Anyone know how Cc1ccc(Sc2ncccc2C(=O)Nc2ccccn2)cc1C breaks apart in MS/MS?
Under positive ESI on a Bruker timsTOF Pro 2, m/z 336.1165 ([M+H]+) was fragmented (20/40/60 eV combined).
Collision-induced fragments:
big peaks	242.065 [C14H12NOS+]
mid-size peaks	198.047; 199.048; 214.069 [C13H12NS+]; 227.041 [C13H9NOS+]; 230.039 [C11H8N3OS+]; 336.117 [C19H18N3OS+]
small peaks	78.035 [C5H4N+]; 181.089; 210.092; 212.054 [C13H10NS+]; 213.061 [C13H11NS+]
